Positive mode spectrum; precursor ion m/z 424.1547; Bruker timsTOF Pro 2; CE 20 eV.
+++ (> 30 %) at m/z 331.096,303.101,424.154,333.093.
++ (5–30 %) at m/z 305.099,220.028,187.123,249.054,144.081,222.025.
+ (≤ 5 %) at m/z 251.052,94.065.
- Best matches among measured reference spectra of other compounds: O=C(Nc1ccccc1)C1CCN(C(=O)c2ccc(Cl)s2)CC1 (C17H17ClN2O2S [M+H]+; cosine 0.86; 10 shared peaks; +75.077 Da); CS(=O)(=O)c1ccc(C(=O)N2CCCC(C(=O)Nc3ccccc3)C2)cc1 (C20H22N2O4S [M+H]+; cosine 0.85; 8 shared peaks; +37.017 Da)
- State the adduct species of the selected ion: [M+H]+
- Which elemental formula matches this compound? C22H22ClN5O2
- What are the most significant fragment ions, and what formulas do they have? 331.096 C16H16ClN4O2+; 303.101 C15H16ClN4O+; 220.028 C10H7ClN3O+
- RDBE: 14
- Give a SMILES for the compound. Cc1nn(-c2cccc(Cl)c2)nc1C(=O)N1CCC(C(=O)Nc2ccccc2)CC1
- Which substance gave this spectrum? 1-[2-(3-chlorophenyl)-5-methyl-2H-1,2,3-triazole-4-carbonyl]-N-phenylpiperidine-4-carboxamide
